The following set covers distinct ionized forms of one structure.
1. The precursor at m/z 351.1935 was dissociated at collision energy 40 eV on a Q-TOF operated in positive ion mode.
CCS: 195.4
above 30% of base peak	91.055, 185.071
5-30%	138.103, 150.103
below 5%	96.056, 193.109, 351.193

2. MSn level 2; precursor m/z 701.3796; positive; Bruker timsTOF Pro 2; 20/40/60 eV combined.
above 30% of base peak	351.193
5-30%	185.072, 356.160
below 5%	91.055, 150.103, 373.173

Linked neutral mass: 350.1862 from 351.1935 as [M+H]+; 350.1862 from 701.3796 as [2M+H]+
Question: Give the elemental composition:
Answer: C19H22N6O
Question: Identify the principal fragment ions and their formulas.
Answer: from the [M+H]+ precursor, 185.071 C11H9N2O+, 150.103 C8H12N3+, 138.103 C7H12N3+, 91.055 C7H7+
Question: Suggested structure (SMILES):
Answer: O=C(NCc1nnc2n1CCCCC2)c1cnn(Cc2ccccc2)c1
